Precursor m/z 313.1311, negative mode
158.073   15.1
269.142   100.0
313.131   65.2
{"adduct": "[M-H]-", "formula": "C16H18N4O3", "groups": "carboxylic acid; amide; benzene ring; piperidine", "smiles": "Cc1cc(-n2cncn2)ccc1C(=O)N1CCCC(C(=O)O)C1", "name": "1-[2-methyl-4-(1H-1,2,4-triazol-1-yl)benzoyl]piperidine-3-carboxylic acid", "instrument": "Bruker timsTOF Pro 2", "collision_energy": "20 eV", "ccs": "178.5"}
